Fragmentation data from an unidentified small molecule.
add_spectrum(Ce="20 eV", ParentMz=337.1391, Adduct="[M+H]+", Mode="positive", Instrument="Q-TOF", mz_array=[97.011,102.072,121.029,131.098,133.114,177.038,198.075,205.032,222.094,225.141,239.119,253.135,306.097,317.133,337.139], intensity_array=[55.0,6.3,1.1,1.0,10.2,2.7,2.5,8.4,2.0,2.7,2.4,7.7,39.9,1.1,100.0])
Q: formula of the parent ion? C17H22FN2O2S+
What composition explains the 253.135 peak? C13H18FN2O2+
NEUTRAL_LOSSES: CH5N (methylamine) to 306.097
Deduce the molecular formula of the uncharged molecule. C17H21FN2O2S
Deduced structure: CN(CC1CC(F)CN1Cc1cccs1)C(=O)Cc1ccoc1
